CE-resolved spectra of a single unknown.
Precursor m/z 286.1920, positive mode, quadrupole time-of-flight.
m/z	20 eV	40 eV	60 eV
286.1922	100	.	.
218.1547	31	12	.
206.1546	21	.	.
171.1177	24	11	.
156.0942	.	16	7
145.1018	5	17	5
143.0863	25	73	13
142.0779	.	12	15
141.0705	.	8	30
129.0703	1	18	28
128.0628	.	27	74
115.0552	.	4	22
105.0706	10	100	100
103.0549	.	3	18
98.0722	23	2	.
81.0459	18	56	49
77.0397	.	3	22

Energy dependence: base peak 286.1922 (C17H24N3O+) at low CE -> 105.0706 (C8H9+) at high CE.
adduct	[M+H]+
fragments	218.1547 C14H20NO+, 206.1546 C13H20NO+, 171.1177 C13H15+, 156.0942 C12H12+, 145.1018 C11H13+, 143.0863 C11H11+, 142.0779 C11H10+, 141.0705 C11H9+
formula	C17H23N3O
smiles	Cc1ccccc1C1(CNCc2ncc[nH]2)CCOCC1
